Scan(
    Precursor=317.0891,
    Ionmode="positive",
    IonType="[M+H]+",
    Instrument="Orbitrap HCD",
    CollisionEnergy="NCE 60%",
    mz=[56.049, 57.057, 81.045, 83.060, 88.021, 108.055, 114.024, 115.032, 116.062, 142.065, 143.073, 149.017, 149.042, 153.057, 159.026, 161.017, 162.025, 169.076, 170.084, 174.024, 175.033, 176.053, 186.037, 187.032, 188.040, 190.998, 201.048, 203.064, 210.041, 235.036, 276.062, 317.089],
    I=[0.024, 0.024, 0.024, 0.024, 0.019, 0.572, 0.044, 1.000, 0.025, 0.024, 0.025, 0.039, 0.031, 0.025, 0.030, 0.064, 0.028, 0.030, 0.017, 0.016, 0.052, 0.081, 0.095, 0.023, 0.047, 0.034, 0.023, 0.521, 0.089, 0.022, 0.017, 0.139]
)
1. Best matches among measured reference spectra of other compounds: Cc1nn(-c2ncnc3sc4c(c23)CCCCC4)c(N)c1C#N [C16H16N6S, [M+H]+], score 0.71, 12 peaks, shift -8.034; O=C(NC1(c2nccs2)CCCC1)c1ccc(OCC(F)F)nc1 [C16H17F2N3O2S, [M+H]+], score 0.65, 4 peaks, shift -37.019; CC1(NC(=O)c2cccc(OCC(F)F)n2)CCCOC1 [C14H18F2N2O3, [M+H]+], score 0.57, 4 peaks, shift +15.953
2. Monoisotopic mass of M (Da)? 316.0816
3. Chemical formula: C15H16N4S2
4. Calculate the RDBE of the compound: 10
5. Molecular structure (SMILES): Cn1ccnc1Sc1ncnc2sc3c(c12)CCCCC3
